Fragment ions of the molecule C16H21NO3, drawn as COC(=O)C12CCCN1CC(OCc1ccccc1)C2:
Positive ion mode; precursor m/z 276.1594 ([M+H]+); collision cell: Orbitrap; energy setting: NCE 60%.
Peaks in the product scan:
ms2 <- data.frame(mass_to_charge = c(65.0383, 80.0491, 84.0804, 91.0538, 108.0804, 124.0754, 216.1383),
  ab = c(2, 3, 4, 100, 33, 7, 3),
  assignment = c("C5H5+", "C5H6N+", "C5H10N+", "C7H7+", "C7H10N+", "C7H10NO+", "C14H18NO+"))
